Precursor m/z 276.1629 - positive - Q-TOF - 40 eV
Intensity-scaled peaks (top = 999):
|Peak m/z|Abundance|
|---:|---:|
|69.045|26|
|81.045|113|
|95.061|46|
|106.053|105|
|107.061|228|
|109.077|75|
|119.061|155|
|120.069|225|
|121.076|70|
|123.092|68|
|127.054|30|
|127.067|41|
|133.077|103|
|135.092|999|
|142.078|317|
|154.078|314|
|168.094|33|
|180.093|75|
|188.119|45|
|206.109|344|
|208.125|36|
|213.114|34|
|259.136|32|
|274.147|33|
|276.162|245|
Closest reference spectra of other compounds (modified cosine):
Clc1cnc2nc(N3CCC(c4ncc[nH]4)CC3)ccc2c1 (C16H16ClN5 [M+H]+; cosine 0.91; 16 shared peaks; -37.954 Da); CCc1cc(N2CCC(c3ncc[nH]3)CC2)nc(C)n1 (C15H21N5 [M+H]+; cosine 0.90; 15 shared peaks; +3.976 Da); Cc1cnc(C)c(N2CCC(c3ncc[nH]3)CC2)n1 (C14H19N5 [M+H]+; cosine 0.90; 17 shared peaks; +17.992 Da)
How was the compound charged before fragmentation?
[M+H]+
Determine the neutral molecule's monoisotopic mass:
275.1546
Candidate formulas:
C13H25NO3S (+0.4 ppm), C11H19F2N5O (-0.5 ppm), C14H18FN5 (+3.6 ppm), C8H20F3N5O2 (-4.7 ppm); 7 CHNOPSFCl formulas within 10 ppm
State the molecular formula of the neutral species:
C14H18FN5
Precursor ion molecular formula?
C14H19FN5+
For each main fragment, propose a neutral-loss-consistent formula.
206.109 C11H13FN3+; 154.078 C7H9FN3+; 142.078 C6H9FN3+; 135.092 C8H11N2+; 133.077 C8H9N2+; 119.061 C7H7N2+; 107.061 C6H7N2+; 81.045 C4H5N2+
What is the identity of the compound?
4-ethyl-5-fluoro-6-[4-(1H-imidazol-2-yl)piperidin-1-yl]pyrimidine
Structure, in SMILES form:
CCc1ncnc(N2CCC(c3ncc[nH]3)CC2)c1F
